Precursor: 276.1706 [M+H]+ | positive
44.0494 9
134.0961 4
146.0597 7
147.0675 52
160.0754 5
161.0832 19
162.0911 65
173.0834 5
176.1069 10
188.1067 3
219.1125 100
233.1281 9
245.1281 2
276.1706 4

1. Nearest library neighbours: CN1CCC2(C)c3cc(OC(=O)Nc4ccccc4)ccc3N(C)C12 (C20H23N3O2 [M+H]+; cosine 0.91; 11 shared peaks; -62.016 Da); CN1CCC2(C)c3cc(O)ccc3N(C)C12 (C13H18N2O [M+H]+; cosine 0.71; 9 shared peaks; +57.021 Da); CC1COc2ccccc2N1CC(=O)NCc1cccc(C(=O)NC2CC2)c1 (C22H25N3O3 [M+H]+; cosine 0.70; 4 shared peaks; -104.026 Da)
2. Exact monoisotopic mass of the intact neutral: 275.1634
3. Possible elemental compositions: C15H21N3O2 (-0.2 ppm), C8H21N9S (-2.7 ppm), C10H22ClN7 (+2.9 ppm), C12H22FN3O3 (-4.3 ppm), C10H21F4N3O (+4.5 ppm)
4. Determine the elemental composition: C15H21N3O2
5. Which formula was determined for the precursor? C15H22N3O2+
6. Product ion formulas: 219.1125 C12H15N2O2+; 176.1069 C11H14NO+; 162.0911 C10H12NO+; 161.0832 C10H11NO+; 147.0675 C9H9NO+
7. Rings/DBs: 7
8. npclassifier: Alkaloids > Tryptophan alkaloids > Pyrroloindole alkaloids
9. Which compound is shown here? physostigmine
10. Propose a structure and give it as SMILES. CNC(=O)Oc1ccc2c(c1)C1(C)CCN(C)C1N2C
11. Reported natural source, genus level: Streptomyces
12. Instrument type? Orbitrap ID-X
13. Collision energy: merged NCE 15/20/60
